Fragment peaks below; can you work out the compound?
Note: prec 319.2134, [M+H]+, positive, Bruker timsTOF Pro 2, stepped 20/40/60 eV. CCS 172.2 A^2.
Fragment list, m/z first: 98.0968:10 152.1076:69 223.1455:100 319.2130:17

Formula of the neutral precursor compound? C17H26N4O2
Any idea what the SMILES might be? Cc1cc(C)n(CC2CCCCN2C(=O)C2CCC(=O)NC2)n1
